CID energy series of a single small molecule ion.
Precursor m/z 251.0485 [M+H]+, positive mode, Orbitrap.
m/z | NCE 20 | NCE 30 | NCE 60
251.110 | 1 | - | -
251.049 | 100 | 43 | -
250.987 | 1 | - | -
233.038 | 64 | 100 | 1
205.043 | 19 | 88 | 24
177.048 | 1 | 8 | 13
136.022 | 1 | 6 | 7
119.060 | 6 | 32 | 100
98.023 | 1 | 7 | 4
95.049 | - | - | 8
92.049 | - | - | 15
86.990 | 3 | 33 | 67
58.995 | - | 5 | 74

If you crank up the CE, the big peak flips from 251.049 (C11H11N2O3S+) to 119.060 (C7H7N2+).
Major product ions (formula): 233.038 C11H9N2O2S+; 205.043 C10H9N2OS+; 177.048 C9H9N2S+; 119.060 C7H7N2+; 92.049 C6H6N+; 86.990 C3H3OS+; 58.995 C2H3S+. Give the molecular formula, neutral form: C11H10N2O3S. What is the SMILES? O=C(O)CC1SC(Nc2ccccc2)=NC1=O.
